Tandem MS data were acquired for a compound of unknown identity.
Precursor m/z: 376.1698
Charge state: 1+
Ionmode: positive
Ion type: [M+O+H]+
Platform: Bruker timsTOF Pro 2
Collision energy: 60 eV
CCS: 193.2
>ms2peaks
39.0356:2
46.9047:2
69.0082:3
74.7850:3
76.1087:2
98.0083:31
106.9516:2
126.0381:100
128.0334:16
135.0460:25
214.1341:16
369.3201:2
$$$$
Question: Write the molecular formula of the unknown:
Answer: C19H25N3O2S
Question: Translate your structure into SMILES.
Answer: c1csc(C(C)(C)NCC(=O)N2CCCC2c2ccc(OC)cc2)n1
